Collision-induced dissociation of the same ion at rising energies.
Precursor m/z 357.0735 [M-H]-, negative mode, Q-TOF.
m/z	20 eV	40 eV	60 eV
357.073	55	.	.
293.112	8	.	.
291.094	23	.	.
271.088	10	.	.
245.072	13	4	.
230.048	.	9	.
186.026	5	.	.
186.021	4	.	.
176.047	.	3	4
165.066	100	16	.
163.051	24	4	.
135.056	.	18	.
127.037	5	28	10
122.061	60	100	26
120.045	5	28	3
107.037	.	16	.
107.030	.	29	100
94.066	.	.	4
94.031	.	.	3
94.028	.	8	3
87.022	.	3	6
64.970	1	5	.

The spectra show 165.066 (C8H9N2O2-) as the strongest signal at low energy, with 107.030 (C7H4F-) taking its place at high energy.
fragments: 291.094 C15H13F2N2O2-; 245.072 C13H10FN2O2-; 165.066 C8H9N2O2-; 135.056 C7H7N2O-; 127.037 C7H5F2-; 122.061 C7H8NO-; 120.045 C7H6NO-; 107.030 C7H4F-
formula: C15H16F2N2O4S
smiles: S1(=O)(=O)CCC(C(N)=O)C12CN(C(=O)c1c(F)cc(C)cc1F)C2
